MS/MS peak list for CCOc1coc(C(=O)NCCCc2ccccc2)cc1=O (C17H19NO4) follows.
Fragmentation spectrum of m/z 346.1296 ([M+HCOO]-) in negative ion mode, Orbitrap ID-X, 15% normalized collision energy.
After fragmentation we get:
5-30%	139.0396
>30%	44.9976, 300.1242
